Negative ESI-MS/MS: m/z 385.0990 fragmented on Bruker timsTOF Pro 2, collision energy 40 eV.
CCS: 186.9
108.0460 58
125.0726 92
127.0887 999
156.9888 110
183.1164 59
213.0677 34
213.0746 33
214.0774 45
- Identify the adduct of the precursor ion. [M+HCOO]-
- Formula: C16H21ClN2O2S
- Key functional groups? amide, thioether, benzene ring, piperidine, aryl chloride
- Candidate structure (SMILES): CC(SCc1cccc(Cl)c1)C(=O)N1CCCC(C(N)=O)C1
